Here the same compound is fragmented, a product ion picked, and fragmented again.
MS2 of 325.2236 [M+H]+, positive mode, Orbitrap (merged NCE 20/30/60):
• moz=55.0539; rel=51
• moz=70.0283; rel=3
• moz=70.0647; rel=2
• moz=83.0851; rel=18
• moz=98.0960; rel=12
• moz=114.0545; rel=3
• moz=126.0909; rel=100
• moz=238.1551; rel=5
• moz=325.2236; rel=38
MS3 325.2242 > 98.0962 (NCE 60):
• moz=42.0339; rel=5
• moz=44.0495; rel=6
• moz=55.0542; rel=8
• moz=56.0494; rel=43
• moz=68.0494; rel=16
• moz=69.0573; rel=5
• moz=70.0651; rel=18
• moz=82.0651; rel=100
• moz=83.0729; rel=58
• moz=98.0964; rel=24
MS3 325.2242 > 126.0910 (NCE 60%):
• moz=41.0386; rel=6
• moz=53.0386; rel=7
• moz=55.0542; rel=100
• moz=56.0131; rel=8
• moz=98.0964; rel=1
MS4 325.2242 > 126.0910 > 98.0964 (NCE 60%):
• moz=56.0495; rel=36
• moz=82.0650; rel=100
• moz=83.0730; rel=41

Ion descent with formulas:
C16H29N4O3+ -(C10H17N3O3)-> C6H12N+
C16H29N4O3+ -(C9H17N3O2)-> C7H12NO+ -(CO)-> C6H12N+
1. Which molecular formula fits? C16H28N4O3
2. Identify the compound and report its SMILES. O=C(N1CCCCCC1)N1CCN(C(=O)N2CCOCC2)CC1
